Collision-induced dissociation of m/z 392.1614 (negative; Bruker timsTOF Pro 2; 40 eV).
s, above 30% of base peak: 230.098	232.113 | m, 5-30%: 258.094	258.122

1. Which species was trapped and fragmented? [M+HCOO]-
2. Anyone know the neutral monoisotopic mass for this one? 347.1634
3. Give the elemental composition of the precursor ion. C22H22N3O4-
4. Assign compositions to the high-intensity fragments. 258.122 C14H16N3O2-, 258.094 C18H12NO-, 232.113 C17H14N-, 230.098 C17H12N-
5. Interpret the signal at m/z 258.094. C18H12NO-
6. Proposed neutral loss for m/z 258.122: C8H6O2
7. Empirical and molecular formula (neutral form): C21H21N3O2
8. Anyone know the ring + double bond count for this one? 13
9. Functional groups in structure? amide; benzene ring; pyridine
10. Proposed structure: Cc1c(CC(=O)N(C)CC(N)=O)c(-c2ccccc2)nc2ccccc12
